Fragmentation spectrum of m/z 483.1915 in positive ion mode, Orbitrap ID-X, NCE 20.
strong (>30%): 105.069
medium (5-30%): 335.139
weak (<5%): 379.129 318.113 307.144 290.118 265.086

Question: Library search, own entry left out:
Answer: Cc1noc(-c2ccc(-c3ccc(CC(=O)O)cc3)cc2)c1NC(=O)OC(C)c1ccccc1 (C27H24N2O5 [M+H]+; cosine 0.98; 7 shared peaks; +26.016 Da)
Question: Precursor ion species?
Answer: [M+H]+
Question: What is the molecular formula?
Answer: C29H26N2O5
Question: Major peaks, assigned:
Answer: 335.139 C20H19N2O3+, 307.144 C19H19N2O2+, 105.069 C8H9+
Question: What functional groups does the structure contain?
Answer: carboxylic acid; carbamate; benzene ring
Question: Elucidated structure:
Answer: Cc1noc(-c2ccc(-c3ccc(C4(C(=O)O)CC4)cc3)cc2)c1NC(=O)OC(C)c1ccccc1
